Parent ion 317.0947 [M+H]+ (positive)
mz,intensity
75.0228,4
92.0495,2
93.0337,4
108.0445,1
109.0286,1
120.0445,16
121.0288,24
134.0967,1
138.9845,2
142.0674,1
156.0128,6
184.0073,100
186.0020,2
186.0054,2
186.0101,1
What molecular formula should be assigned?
C16H16N2O3S
Main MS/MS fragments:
184.0073 C7H6NO3S+; 156.0128 C6H6NO2S+; 120.0445 C7H6NO+
Please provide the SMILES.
CC1CN(C(=O)c2ccc(S(N)(=O)=O)cc2)c2ccccc21
Instrument:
Bruker timsTOF Pro 2
Energy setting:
40 eV
CCS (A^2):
176.7
